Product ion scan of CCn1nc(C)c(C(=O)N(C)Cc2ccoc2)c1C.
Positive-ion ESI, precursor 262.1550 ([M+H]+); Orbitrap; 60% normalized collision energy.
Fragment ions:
{"peaks": [[42.0337,21],[53.0384,236],[54.0337,23],[81.0332,1000],[95.0601,47],[122.0473,61],[123.0551,355],[124.0993,30],[132.0440,135],[151.0865,95]]}
